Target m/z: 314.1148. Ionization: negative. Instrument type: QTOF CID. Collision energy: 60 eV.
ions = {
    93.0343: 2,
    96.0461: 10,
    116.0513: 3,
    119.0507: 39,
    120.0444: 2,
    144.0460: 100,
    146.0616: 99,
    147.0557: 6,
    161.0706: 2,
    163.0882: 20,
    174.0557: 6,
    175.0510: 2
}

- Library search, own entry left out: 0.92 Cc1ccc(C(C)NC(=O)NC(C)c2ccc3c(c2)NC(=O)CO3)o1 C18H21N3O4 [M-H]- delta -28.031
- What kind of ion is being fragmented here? [M-H]-
- Neutral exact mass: 315.1219
- Candidate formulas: C16H17N3O4 (+0.5 ppm), C9H23ClN5O3P (-2.0 ppm), C9H14FN9O3 (+5.4 ppm), C8H22ClN7O2S (-7.4 ppm); 44 CHNOPSFCl formulas within 10 ppm
- Which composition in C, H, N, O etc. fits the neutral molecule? C16H17N3O4
- Annotated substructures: lactam; urea; benzene ring; furan
- Any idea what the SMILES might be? CC(NC(=O)NCc1ccco1)c1ccc2c(c1)NC(=O)CO2
- Compound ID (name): 3-[(furan-2-yl)methyl]-1-[1-(3-oxo-3,4-dihydro-2H-1,4-benzoxazin-6-yl)ethyl]urea
